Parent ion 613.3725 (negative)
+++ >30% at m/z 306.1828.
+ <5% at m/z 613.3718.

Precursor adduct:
[2M-H]-
Exact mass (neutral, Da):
307.1896
Which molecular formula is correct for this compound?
C16H25N3O3
Annotate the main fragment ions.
306.1828 C16H24N3O3-
Instrument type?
Bruker timsTOF Pro 2
Collision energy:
20 eV
CCS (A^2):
247.4
